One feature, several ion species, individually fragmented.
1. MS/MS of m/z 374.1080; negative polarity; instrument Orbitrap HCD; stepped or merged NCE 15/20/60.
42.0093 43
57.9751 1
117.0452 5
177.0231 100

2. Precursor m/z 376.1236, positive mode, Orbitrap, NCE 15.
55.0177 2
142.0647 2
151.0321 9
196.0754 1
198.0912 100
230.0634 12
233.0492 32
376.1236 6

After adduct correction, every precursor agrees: 375.1153 from 374.1080 as [M-H]-; 375.1163 from 376.1236 as [M+H]+.
- Chemical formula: C20H17N5OS
- What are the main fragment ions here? from the [M+H]+ precursor, 233.0492 C10H9N4OS+, 230.0634 C13H12NOS+, 198.0912 C13H12NO+
- Proposed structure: O=C(CCSc1nnnn1-c1ccccc1)Nc1cccc2ccccc12
